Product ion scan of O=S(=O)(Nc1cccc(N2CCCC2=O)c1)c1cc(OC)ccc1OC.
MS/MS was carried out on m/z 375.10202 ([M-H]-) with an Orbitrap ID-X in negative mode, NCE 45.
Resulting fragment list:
84.04501 4
121.02903 5
137.02391 14
174.07944 8
175.08728 24
196.04018 4
254.08199 7
280.08542 8
281.09332 100
296.11639 4
345.05560 11
375.10278 25
